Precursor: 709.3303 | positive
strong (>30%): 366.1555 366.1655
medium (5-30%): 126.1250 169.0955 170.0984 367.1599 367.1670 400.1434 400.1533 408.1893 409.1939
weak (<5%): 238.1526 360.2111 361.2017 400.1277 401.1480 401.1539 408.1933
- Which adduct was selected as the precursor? [2M+Na]+
- What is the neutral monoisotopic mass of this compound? 343.1696
- Empirical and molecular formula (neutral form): C19H22FN3O2
- SMILES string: CCN(C(=O)CNc1ccc(C(=O)N(C)C)cc1)c1ccc(F)cc1
- Instrument: Bruker timsTOF Pro 2
- CE: 40 eV
- Collision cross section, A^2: 271.4
